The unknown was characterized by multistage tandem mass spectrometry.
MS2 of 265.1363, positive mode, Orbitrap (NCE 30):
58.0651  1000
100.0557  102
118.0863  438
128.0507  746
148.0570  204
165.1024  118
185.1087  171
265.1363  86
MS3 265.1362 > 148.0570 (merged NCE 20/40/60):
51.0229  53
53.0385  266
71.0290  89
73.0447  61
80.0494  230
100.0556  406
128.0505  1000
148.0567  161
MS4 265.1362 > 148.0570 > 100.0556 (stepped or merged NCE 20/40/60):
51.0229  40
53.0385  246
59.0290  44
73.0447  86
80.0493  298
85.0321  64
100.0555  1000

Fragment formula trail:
C11H19F2N2O3+ -(C5H11NO2)-> C6H8F2NO+ -(CHFO)-> C5H7FN+
adduct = [M+H]+
formula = C11H18F2N2O3
smiles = CCC(NC(=O)C1CCNCC1(F)F)C(=O)OC
